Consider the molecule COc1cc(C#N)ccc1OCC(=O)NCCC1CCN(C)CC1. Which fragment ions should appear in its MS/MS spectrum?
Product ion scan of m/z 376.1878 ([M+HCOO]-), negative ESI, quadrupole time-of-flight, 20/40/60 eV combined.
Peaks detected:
270.161/1000
133.017/319
148.041/190
242.167/149
298.156/107
102.035/90
117.047/37
105.022/31
